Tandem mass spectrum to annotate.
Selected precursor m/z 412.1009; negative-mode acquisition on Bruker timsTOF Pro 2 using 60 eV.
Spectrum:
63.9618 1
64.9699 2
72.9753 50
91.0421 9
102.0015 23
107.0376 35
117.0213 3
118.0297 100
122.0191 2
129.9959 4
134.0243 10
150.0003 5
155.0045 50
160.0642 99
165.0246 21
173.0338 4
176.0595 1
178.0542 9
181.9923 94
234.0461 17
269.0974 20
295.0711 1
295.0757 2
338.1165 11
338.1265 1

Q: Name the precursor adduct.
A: [M-H]-
Q: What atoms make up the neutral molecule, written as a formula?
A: C17H23N3O5S2
Q: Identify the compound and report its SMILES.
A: N(C(=O)CN1CSCC1=O)c1ccc(S(=O)(=O)N2CC(C)OC(C)C2)cc1
